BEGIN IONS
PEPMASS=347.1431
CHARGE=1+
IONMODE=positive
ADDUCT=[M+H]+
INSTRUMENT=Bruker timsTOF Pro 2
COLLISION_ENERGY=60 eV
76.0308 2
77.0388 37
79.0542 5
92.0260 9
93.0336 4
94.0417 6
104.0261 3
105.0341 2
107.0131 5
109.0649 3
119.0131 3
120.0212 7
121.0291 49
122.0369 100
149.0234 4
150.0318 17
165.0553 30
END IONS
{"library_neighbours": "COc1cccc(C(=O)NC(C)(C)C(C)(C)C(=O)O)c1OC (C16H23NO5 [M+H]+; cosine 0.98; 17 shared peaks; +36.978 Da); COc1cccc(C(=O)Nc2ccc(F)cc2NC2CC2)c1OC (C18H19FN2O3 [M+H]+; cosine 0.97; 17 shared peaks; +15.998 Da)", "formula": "C18H22N2O3S", "rdbe": "9", "smiles": "COc1cccc(C(=O)N2CCC(c3nc(C)cs3)CC2)c1OC"}
